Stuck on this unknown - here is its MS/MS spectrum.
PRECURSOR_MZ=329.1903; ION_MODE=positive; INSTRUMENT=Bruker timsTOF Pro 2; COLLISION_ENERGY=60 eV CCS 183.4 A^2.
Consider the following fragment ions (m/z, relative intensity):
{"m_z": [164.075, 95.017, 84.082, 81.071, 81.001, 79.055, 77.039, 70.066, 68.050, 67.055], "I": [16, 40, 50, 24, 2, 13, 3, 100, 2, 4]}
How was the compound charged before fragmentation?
[M+H]+
Write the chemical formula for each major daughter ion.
164.075 C6H14NO2S+, 95.017 C2H7O2S+, 84.082 C5H10N+, 81.071 C6H9+, 70.066 C4H8N+
What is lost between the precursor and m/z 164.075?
C10H15NO
Can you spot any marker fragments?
70.066 = pyrrolinium (proline/pyrrolidine immonium)
Provide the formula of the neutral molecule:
C16H28N2O3S
Number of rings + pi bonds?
4
Give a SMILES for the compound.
CS(=O)(=O)CC1CCCN1C(=O)NC1CCCC(C2CC2)C1
